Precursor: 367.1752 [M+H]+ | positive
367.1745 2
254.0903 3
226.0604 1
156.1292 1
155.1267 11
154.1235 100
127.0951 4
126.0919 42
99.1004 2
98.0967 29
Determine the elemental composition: C18H21F3N4O
Write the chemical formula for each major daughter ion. 154.1235 C9H16NO+; 126.0919 C7H12NO+; 98.0967 C6H12N+
Which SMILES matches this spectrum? O=C1CCCCCN1CCCNc1nc(C(F)(F)F)nc2ccccc12
Identity: 1-(3-{[2-(trifluoromethyl)quinazolin-4-yl]amino}propyl)azepan-2-one
Which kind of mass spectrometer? Bruker timsTOF Pro 2
Which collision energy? 40 eV
Collision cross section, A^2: 184.0
